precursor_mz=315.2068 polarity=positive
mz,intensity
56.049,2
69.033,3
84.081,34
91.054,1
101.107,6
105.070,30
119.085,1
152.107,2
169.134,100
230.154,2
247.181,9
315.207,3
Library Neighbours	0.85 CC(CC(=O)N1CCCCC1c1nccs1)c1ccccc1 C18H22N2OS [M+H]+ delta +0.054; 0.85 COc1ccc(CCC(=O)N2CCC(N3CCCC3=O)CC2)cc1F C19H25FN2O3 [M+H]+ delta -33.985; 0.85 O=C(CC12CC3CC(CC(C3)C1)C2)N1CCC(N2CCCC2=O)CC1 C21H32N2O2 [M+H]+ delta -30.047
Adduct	[M+H]+
Neutral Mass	314.1994
Formula	C19H26N2O2
Fragments	247.181 C15H23N2O+, 169.134 C9H17N2O+, 105.070 C8H9+, 101.107 C5H13N2+, 84.081 C5H10N+, 69.033 C4H5O+
Diagnostic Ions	84.081 = tetrahydropyridinium (piperidine type)
Rdbe	8
Smiles	CC(CC(=O)N1CCC(NC(=O)C2CC2)CC1)c1ccccc1
Instrument	Orbitrap ID-X
Collision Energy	30% (normalized)
